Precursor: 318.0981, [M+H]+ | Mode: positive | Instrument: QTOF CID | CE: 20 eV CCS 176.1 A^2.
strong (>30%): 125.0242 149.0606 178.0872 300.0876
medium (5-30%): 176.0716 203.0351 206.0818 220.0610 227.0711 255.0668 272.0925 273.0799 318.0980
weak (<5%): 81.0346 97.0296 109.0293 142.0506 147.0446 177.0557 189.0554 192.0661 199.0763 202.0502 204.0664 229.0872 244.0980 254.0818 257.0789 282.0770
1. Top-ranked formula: C16H15NO6
2. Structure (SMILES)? O=C(Cc1ccc2c(c1)OCCO2)NCc1ccc(C(=O)O)o1
